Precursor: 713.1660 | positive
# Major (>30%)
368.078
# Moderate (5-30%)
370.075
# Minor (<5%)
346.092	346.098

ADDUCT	[2M+Na]+
FORMULA	C17H16ClN3O3
INSTRUMENT	Bruker timsTOF Pro 2
COLLISION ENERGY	20 eV
CCS	260.1
